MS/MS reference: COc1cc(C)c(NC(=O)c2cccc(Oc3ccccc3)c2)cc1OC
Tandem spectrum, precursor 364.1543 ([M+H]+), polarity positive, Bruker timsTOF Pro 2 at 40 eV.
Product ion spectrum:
**tall (> 30 %)** 141.0706 [C11H9+], 197.0605 [C13H9O2+]
**medium (5–30 %)** 151.0737, 166.0867 [C9H12NO2+], 169.0654 [C12H9O+]
**short (≤ 5 %)** 115.0546, 122.0603 [C7H8NO+], 137.0610 [C8H9O2+], 162.0553 [C9H8NO2+]
Ion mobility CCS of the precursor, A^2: 196.5
